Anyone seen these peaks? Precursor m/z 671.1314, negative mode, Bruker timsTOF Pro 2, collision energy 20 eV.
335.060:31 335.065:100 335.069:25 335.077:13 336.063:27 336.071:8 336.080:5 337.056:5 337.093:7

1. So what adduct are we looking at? [2M-H]-
2. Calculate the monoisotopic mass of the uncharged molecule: 336.0699
3. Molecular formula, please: C16H17ClN2O2S
4. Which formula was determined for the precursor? C32H33Cl2N4O4S2-
